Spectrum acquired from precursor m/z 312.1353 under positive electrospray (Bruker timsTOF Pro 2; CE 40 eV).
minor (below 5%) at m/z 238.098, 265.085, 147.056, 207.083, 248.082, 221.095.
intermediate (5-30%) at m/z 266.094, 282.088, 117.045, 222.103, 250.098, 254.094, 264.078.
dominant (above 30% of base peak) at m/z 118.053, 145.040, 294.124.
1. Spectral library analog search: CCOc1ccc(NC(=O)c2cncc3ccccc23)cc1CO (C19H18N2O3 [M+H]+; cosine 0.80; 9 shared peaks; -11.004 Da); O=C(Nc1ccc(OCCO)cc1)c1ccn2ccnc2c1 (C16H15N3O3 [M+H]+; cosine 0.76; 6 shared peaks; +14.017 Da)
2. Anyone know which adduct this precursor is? [M+H]+
3. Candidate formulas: C10H23ClN5O2P (+0.8 ppm), C17H17N3O3 (+3.3 ppm), C9H22ClN7OS (-4.8 ppm); 35 CHNOPSFCl formulas within 10 ppm
4. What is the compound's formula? C17H17N3O3
5. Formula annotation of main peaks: 294.124 C17H16N3O2+, 145.040 C8H5N2O+, 118.053 C7H6N2+
6. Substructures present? amide, alcohol, benzene ring, pyridine, imidazole
7. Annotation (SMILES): c1c(NC(=O)c2ccn3ccnc3c2)ccc(OCC)c1CO
